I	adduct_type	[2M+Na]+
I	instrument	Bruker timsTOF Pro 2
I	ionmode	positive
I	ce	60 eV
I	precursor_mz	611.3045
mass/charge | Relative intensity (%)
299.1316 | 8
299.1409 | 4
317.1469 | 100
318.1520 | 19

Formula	C15H22N2O4
Precursor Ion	C30H44N4NaO8+
